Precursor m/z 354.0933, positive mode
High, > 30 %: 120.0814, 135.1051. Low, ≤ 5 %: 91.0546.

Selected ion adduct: [M+H]+. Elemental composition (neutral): C17H20ClNO3S. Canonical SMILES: CCc1cccc(C)c1NS(=O)(=O)c1cc(Cl)c(C)cc1OC. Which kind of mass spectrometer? Bruker timsTOF Pro 2. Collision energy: stepped 20/40/60 eV. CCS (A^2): 178.6.
